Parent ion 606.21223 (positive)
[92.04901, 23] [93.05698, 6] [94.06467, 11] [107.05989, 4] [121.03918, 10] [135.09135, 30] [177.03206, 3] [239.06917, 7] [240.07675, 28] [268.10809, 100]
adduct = [M+H]+
formula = C32H27F4N5O3
precursor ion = C32H28F4N5O3+
fragments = 268.10809 C15H14N3O2+; 240.07675 C13H10N3O2+; 135.09135 C8H11N2+
rdbe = 20
groups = amide, benzene ring, pyridine, pyrimidine, trifluoromethyl, aryl fluoride
smiles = CCOc1ccc(-n2c(C(C)N(Cc3cccnc3)C(=O)Cc3ccc(F)c(C(F)(F)F)c3)nc3ncccc3c2=O)cc1
instrument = Orbitrap ID-X
collision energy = NCE 60%
